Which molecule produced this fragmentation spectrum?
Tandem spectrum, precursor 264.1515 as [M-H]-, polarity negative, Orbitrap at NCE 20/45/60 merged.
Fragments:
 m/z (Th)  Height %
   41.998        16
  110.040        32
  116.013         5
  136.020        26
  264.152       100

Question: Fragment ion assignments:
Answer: 116.013 C7H2NO-, 110.040 C6H5FN-, 41.998 CNO-
Question: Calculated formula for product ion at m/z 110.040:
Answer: C6H5FN-
Question: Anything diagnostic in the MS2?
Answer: 41.998 = cyanate
Question: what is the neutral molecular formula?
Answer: C14H20FN3O
Question: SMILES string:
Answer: NCCC1CCN(C(=O)Nc2cccc(F)c2)CC1
Question: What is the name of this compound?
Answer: 4-(2-aminoethyl)-N-(3-fluorophenyl)piperidine-1-carboxamide
